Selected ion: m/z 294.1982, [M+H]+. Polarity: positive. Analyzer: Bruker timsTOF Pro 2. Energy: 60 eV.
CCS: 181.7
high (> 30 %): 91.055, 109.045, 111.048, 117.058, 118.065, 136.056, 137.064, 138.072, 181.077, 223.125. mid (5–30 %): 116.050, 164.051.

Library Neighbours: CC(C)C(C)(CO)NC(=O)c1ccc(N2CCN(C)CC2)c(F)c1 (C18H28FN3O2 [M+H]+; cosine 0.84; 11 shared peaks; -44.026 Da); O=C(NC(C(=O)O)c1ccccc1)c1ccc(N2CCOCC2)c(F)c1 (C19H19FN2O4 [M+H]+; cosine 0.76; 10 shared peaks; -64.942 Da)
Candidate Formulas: C16H24FN3O (+2.0 ppm), C14H29FNO2P (-3.7 ppm), C9H21F2N9 (+7.2 ppm), C11H27N5O2S (+8.1 ppm); 10 CHNOPSFCl formulas within 10 ppm
Formula: C16H24FN3O
Precursor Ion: C16H25FN3O+
Smiles: CCN1CCN(c2ccc(C(=O)NC(C)C)cc2F)CC1
